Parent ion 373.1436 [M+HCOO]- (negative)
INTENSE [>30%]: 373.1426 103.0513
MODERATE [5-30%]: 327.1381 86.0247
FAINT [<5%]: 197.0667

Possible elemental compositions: C15H24N2O4S (-0.9 ppm), C9H25N6O3PS (+2.3 ppm), C21H19F3 (+4.6 ppm); 50 CHNOPSFCl formulas within 10 ppm
Molecular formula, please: C15H24N2O4S
Formula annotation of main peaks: 327.1381 C15H23N2O4S-, 103.0513 C3H7N2O2-, 86.0247 C3H4NO2-
Groups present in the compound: sulfone; alcohol; urea; benzene ring
Report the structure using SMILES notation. CC(C)(C)c1ccc(S(=O)(=O)CCNC(=O)NCCO)cc1
Which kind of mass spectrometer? Bruker timsTOF Pro 2
Energy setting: 20/40/60 eV combined
Collision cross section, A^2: 181.0
